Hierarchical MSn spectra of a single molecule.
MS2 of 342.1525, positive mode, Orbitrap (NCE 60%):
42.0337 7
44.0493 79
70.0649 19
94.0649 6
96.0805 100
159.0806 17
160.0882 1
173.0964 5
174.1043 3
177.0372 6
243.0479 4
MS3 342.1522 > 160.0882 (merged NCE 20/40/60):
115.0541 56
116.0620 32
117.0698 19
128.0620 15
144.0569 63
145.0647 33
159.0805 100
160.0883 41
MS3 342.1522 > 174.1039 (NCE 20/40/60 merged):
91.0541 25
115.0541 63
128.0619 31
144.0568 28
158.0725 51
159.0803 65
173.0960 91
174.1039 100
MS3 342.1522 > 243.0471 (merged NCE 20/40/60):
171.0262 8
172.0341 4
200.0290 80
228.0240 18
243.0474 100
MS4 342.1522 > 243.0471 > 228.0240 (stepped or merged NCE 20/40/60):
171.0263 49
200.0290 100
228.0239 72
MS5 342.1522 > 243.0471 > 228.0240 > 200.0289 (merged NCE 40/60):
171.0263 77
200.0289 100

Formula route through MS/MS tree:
C20H24NO2S+ -(C9H12NOS)-> C11H12O+
C20H24NO2S+ -(C8H10NOS)-> C12H14O+
C20H24NO2S+ -(C6H13N)-> C14H11O2S+ -(CH3)-> C13H8O2S+ -(CO)-> C12H8OS+
Adduct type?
[M+H]+
Best-fit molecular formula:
C20H23NO2S
Structure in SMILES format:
COc1ccc2c(c1)C(C1CCN(C)CC1)Oc1ccccc1S2
